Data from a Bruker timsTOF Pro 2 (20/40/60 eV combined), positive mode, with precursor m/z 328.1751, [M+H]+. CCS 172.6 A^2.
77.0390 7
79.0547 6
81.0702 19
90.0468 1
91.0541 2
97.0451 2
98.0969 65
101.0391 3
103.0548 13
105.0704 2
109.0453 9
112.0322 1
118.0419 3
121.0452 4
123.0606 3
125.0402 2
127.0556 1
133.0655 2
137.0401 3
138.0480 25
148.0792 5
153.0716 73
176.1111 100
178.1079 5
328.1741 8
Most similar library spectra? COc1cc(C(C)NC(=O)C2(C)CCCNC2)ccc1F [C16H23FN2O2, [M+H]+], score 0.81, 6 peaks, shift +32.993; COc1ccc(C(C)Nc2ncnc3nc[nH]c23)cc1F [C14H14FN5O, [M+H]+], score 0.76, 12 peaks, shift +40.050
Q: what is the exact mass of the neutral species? 327.1668
Which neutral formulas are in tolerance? C15H20F3N5 (+2.3 ppm), C17H26FNO2S (+3.0 ppm), C9H23ClFN9O (-6.1 ppm), C20H25NOS (+6.5 ppm), C12H29N3O3S2 (+8.5 ppm); 27 CHNOPSFCl formulas within 10 ppm
Molecular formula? C17H26FNO2S
Annotated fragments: 176.1111 C8H18NOS+, 153.0716 C9H10FO+, 138.0480 C8H7FO+, 109.0453 C7H6F+, 98.0969 C6H12N+, 81.0702 C6H9+, 79.0547 C6H7+, 77.0390 C6H5+
Are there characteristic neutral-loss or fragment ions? 109.0453 = fluorobenzyl, 77.0390 = phenyl
Deduced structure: CCS(=O)C1CCCCC1NC(C)c1ccc(F)c(OC)c1
